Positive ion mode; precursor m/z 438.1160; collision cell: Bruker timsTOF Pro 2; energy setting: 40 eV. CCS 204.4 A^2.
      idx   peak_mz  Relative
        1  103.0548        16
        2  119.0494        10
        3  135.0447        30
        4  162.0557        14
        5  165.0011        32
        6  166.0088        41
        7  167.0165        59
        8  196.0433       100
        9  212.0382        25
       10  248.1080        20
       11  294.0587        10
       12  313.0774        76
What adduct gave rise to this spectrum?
[M+H]+
Mass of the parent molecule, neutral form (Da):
437.1079
Formulas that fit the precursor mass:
C19H23N3O5S2 (+1.9 ppm), C16H21F2N3O7S (+4.3 ppm), C12H26ClFN5O5PS (+5.1 ppm), C17H25Cl2N3O6 (-7.6 ppm), C16H16F5N5O4 (-8.1 ppm); 244 CHNOPSFCl formulas within 10 ppm
Chemical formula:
C19H23N3O5S2
Substructures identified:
amide; sulfonamide; benzene ring
Elucidated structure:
CNS(=O)(=O)c1ccc(C)c(C(=O)N2CCc3c(cccc3S(=O)(=O)NC)C2)c1
